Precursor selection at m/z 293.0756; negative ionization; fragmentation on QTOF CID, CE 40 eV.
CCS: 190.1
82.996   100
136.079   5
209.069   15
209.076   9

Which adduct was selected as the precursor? [M-H]-
Formulas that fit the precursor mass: C17H14N2OS (+0.7 ppm), C10H11FN8S (+5.9 ppm), C17H11FN2O2 (+8.2 ppm), C13H20ClFO2S (-9.5 ppm); 50 CHNOPSFCl formulas within 10 ppm
What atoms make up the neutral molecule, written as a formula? C17H14N2OS
What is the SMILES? O=C(Nc1ccc(Cc2ccncc2)cc1)c1cccs1
